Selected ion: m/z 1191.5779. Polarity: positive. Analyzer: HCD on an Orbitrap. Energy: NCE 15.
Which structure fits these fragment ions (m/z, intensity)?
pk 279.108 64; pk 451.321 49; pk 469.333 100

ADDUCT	[M+H-H2O]+
FORMULA	C57H92O27
PRECURSOR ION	C57H91O26+
NP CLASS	Terpenoids / Triterpenoids / Oleanane triterpenoids
SMILES	CC1OC(OC2C(OC(=O)C34CCC(C)(C)CC3C3=CCC5C6(C)CC(O)C(OC7OC(CO)C(O)C(O)C7O)C(C)(CO)C6C(O)CC5(C)C3(C)CC4)OCC(O)C2O)C(O)C(O)C1OC1OCC(O)C(OC2OCC(O)(CO)C2O)C1O
NAME	Butyroside A
MAIN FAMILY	Sapotaceae
